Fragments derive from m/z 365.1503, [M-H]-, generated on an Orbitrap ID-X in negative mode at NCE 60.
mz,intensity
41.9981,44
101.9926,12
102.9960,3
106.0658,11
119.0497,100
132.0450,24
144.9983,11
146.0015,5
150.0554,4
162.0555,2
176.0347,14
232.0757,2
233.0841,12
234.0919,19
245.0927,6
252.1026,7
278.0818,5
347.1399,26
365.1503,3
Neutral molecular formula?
C21H22N2O4
Functional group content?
amide; benzene ring; morpholine
Proposed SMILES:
Cc1c(NC(=O)c2ccc3c(c2)CCO3)cccc1C(=O)N1CCOCC1
